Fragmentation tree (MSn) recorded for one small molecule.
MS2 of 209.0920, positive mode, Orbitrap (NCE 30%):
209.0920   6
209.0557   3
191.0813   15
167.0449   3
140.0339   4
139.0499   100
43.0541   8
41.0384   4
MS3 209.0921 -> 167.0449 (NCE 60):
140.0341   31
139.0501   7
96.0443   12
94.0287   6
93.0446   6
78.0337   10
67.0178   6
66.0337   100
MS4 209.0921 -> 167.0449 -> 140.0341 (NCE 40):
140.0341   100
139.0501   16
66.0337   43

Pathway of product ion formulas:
C10H13N2O3+ -(C3H6)-> C7H7N2O3+ -(CHN)-> C6H6NO3+
{"adduct": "[M+H]+", "formula": "C10H12N2O3", "smiles": "CC(C)C(=O)Nc1cc(C(=O)O)ccn1", "name": "2-isobutyramidoisonicotinic acid"}
